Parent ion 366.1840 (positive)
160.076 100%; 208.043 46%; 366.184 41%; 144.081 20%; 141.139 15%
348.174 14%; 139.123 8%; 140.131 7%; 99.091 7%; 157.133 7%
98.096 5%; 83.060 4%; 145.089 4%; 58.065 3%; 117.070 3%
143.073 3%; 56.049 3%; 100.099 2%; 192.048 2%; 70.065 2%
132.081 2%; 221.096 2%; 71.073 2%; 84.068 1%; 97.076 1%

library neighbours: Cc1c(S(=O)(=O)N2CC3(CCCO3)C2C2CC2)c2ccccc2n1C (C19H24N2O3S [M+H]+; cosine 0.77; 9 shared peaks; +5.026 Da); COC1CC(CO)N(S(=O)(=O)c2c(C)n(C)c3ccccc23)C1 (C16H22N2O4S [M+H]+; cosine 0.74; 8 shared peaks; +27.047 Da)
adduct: [M+H]+
neutral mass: 365.1773
formula: C18H27N3O3S
precursor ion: C18H28N3O3S+
neutral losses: H2O (water) to 348.174
groups: alcohol, tertiary amine, sulfonamide, benzene ring, indole, piperazine
smiles: Cc1c(S(=O)(=O)N2CCN(CC(C)(C)O)CC2)c2ccccc2n1C
instrument: Orbitrap ID-X
collision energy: merged NCE 20/30/60
